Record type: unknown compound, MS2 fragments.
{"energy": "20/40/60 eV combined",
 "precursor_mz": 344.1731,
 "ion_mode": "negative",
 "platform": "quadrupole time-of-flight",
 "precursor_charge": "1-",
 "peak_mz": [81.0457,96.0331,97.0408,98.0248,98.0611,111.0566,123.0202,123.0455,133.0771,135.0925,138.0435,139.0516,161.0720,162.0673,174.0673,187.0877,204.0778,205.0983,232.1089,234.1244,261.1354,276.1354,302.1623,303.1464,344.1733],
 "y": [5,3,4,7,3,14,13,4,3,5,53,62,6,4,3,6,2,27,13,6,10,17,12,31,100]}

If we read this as [M-H]-, the neutral should be 344.1731 + 1.0073 = 345.1804 Da.
Candidates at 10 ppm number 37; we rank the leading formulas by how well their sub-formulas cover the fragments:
C17H23N5O3 +0.8 ppm, 100%
C11H24N9O2P +3.8 ppm, 100%
C15H22F3N5O +7.9 ppm, 100%
C12H24ClN9O +3.3 ppm, 97%
C12H21F2N9O -9.7 ppm, 95%
Result: C17H23N5O3 (+0.8 ppm, RDBE 9). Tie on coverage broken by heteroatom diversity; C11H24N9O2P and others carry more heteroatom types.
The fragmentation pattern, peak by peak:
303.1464 C15H19N4O3-, loss of acetonitrile (C2H3N)
302.1623 C15H20N5O2-, loss of C2H2O
232.1089 C12H14N3O2-, loss of C5H8N2O
205.0983 C11H13N2O2-, loss of C6H9N3O
139.0516 C6H7N2O2-, loss of C11H15N3O
123.0202 C5H3N2O2-, loss of C12H19N3O
111.0566 C5H7N2O-, loss of C12H15N3O2
Interpreted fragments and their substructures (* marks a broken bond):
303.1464 *C(=O)CCC(C(=O)Nc1c(C)noc1C)C(*)c1ccnn1C
302.1623 *CC(C(=O)Nc1c(C)noc1C)C(c1ccnn1C)N(*)CC
232.1089 *C(=O)C1CCC(=O)N(CC)C1c1ccnn1C
139.0516 *C(=O)Nc1c(C)noc1C
Taken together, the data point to (2S,3S)-N-(3,5-dimethyl-1,2-oxazol-4-yl)-1-ethyl-2-(1-methyl-1H-pyrazol-5-yl)-6-oxopiperidine-3-carboxamide (C17H23N5O3; CCN1C(=O)CCC(C(=O)Nc2c(C)noc2C)C1c1ccnn1C).
